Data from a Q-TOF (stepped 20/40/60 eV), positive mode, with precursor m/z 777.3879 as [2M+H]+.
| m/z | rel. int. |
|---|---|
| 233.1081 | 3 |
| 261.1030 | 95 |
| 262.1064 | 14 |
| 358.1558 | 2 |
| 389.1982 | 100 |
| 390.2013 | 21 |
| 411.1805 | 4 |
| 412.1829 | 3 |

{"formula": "C23H24N4O2", "fragments": "389.1982 C23H25N4O2+; 261.1030 C17H13N2O+; 233.1081 C16H13N2+", "groups": "amide, lactam, benzene ring, pyrazole", "smiles": "Cc1ccccc1-c1nn(-c2ccccc2)cc1C(=O)NC1CCC(=O)N(C)C1"}
